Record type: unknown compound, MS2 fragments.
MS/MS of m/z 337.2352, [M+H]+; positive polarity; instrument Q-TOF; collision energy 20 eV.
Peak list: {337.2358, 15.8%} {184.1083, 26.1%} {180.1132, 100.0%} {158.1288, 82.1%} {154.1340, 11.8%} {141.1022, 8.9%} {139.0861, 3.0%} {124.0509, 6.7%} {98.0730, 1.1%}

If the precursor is [M+H]+, then M = 337.2352 - 1.0073 = 336.2279 Da.
Formula: C16H28N6O2, +1.6 ppm, RDBE 6 (one of 20 candidates at 10 ppm).
Taking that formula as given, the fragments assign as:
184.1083 C8H14N3O2+, loss of C8H15N3
180.1132 C9H14N3O+, loss of C7H15N3O
158.1288 C7H16N3O+, loss of C9H13N3O
154.1340 C8H16N3+, loss of C8H13N3O2
141.1022 C7H13N2O+, loss of C9H16N4O
124.0509 C5H6N3O+, loss of C11H23N3O
This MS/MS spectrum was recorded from Cn1nc(C(C)(C)C)cc1NC(=O)NC1CCN(CC(N)=O)CC1, which has the formula C16H28N6O2.
